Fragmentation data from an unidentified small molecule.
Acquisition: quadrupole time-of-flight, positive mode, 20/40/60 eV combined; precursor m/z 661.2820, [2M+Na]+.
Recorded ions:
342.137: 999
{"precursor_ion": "C30H42N10NaO2S2+", "formula": "C15H21N5OS", "rdbe": "8", "name": "4-(2-ethyl-1,3-thiazole-5-carbonyl)-1-methyl-2-(1-methyl-1H-imidazol-2-yl)piperazine", "smiles": "CCc1ncc(C(=O)N2CCN(C)C(c3nccn3C)C2)s1"}
